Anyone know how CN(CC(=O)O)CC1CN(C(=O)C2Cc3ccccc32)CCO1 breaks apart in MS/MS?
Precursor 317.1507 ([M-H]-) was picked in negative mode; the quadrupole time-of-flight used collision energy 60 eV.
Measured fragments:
HIGH [over 30%]: 131.0496 [C9H7O-]; 130.0413 [C9H6O-]
MID [5 to 30%]: 88.0428; 115.0552 [C9H7-]; 130.0660 [C9H8N-]; 128.0487 [C9H6N-]
LOW [up to 5%]: 103.0559 [C8H7-]
Ion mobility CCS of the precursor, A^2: 179.3
